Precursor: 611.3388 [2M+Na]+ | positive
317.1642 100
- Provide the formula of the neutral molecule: C16H23FN2O2
- Instrument: Bruker timsTOF Pro 2
- Collision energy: 20/40/60 eV combined
- CCS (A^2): 228.0
